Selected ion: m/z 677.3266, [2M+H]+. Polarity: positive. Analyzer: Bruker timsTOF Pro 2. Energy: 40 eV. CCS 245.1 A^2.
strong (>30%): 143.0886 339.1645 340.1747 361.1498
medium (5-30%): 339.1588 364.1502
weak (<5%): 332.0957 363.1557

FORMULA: C15H22N4O5
RDBE: 7
